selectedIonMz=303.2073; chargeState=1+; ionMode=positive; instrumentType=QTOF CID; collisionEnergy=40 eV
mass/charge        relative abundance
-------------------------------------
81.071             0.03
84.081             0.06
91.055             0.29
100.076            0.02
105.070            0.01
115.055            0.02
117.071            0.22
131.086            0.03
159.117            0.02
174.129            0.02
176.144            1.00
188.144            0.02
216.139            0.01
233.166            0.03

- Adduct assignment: [M+H]+
- State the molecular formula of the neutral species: C18H26N2O2
- Structure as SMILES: CCCC(=O)NCC(=O)N1CCCCC1Cc1ccccc1
